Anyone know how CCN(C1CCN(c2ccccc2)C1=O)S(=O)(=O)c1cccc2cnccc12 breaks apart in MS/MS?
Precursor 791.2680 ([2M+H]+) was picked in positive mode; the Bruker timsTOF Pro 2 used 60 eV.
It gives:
over 30% | 203.1189	396.1375
CCS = 271.1
